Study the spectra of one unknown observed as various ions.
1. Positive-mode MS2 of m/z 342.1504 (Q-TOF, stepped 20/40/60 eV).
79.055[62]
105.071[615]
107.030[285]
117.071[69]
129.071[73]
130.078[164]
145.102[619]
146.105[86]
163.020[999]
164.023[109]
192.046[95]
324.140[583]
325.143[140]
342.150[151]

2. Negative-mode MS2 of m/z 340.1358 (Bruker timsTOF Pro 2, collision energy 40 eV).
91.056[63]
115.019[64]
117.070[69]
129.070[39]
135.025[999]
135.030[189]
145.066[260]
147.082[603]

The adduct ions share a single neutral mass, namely 341.1431 from 342.1504 as [M+H]+, 341.1431 from 340.1358 as [M-H]-.
- what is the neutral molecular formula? C20H20FNO3
- Major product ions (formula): from the [M-H]- precursor, 147.082 C10H11O-, 145.066 C10H9O-, 135.025 C8H4FO-, 117.070 C9H9-, 115.019 C8H3O-
- What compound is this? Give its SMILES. Cc1ccc(CC(CO)CNC(=O)c2cc3cc(F)ccc3o2)cc1
